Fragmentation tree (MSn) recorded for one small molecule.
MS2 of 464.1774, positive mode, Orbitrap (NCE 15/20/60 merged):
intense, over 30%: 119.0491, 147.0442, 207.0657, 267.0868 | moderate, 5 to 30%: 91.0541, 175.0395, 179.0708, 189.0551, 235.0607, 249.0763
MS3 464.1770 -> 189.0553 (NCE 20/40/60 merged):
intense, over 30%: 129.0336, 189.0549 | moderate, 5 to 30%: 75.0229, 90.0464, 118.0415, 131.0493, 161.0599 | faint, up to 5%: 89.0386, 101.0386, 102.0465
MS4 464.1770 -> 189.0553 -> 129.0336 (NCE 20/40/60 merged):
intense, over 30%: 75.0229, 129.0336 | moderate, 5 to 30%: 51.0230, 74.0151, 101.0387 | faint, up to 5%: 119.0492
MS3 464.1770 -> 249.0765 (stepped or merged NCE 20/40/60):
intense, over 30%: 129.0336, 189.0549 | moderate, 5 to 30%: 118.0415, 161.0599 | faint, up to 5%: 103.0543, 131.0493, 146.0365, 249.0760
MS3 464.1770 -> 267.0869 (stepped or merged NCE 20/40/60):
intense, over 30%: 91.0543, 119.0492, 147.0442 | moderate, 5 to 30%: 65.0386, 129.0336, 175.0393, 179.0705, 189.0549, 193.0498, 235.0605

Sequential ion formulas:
C19H30NO12+ -(C8H21NO9)-> C11H9O3+ -(C2H4O2)-> C9H5O+
C19H30NO12+ -(C6H17NO7)-> C13H13O5+
C19H30NO12+ -(C6H15NO6)-> C13H15O6+
- What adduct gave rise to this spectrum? [M+NH4]+
- Molecular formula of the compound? C19H26O12
- Proposed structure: COC(=O)C1=COC(OC2OC(CO)C(O)C(O)C2O)C2C(COC(C)=O)=CC(O)C12
- Compound: Daphylloside
- Usual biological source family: Rubiaceae
